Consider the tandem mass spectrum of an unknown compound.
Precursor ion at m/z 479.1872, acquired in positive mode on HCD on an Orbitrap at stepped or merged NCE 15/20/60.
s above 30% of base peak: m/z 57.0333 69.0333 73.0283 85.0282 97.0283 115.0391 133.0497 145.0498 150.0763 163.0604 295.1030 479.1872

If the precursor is [M+NH4]+, then M = 479.1872 - 18.0338 = 461.1534 Da.
5 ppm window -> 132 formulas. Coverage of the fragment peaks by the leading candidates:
C15H23F4N5O7 0.0 ppm, 100%
C19H27NO12 +0.1 ppm, 100%
C14H24N9O7P -0.6 ppm, 100%
C17H29F2NO9S +0.6 ppm, 100%
C15H24ClN9O6 -0.9 ppm, 100%
Rather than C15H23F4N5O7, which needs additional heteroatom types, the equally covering C19H27NO12 is selected (+0.1 ppm, RDBE 7).
Subformula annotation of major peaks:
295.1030 C11H19O9+, loss of C8H12N2O3
145.0498 C6H9O4+, loss of C13H22N2O8
133.0497 C5H9O4+, loss of C14H22N2O8
115.0391 C5H7O3+, loss of C14H24N2O9
97.0283 C5H5O2+, loss of C14H26N2O10
85.0282 C4H5O2+, loss of C15H26N2O10
73.0283 C3H5O2+, loss of C16H26N2O10
69.0333 C4H5O+, loss of C15H26N2O11
57.0333 C3H5O+, loss of C16H26N2O11
Fragment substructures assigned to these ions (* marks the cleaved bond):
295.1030 *C1OC(COC2OCC(O)C(O)C2O)C(O)C(O)C1O
133.0497 *C1OCC(O)C(O)C1O
73.0283 *CC(O)C(*)O
Biosynthetic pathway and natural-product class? Shikimates and Phenylpropanoids > Phenylethanoids (C6-C2)
Source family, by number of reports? Alismataceae
This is Thalictricoside (C19H27NO12): O=[N+]([O-])CCc1ccc(OC2OC(COC3OCC(O)C(O)C3O)C(O)C(O)C2O)cc1
